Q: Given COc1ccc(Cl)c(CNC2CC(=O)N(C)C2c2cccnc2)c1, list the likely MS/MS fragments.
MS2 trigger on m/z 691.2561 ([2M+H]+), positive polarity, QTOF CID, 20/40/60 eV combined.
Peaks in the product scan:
tall, > 30 %	346.132 [C18H21ClN3O2+]
medium, 5–30 %	155.025 [C8H8ClO+] 224.045 224.049
